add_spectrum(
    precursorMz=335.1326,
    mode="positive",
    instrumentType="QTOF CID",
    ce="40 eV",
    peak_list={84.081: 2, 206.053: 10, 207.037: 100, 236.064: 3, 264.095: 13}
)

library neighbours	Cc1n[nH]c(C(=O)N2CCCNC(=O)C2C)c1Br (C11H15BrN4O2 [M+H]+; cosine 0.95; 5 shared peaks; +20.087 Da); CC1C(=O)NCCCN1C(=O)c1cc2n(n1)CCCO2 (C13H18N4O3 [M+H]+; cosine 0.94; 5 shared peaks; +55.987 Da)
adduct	[M+H]+
neutral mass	334.1241
formula	C16H16F2N4O2
fragments	264.095 C13H12F2N3O+; 236.064 C11H8F2N3O+; 207.037 C10H5F2N2O+; 206.053 C10H6F2N3+
smiles	c1c(F)cc(F)cc1-n1ccc(C(=O)N2CCCNC(=O)C2C)n1
name	(3S)-4-[1-(3,5-difluorophenyl)-1H-pyrazole-3-carbonyl]-3-methyl-1,4-diazepan-2-one
